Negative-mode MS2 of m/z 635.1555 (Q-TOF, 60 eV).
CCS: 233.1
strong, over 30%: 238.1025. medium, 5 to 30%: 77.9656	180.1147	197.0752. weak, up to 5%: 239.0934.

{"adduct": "[2M-H]-", "formula": "C11H18N4O3S2", "precursor_ion": "C22H35N8O6S4-", "fragments": "238.1025 C11H16N3OS-, 77.9656 NO2S-", "smiles": "Cc1ncc(CNC(=O)C2CCN(S(N)(=O)=O)CC2)s1", "name": "N-[(2-methyl-1,3-thiazol-5-yl)methyl]-1-sulfamoylpiperidine-4-carboxamide"}
